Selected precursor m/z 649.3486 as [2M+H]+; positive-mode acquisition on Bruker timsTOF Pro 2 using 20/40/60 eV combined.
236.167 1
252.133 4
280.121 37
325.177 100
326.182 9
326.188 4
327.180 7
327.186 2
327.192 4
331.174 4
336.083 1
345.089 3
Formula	C17H20N6O
Fragments	325.177 C17H21N6O+; 280.121 C15H14N5O+
Smiles	CCn1cnc2c(NCc3cccc(C(=O)N(C)C)c3)ncnc21
Name	3-{[(9-ethyl-9H-purin-6-yl)amino]methyl}-N,N-dimethylbenzamide
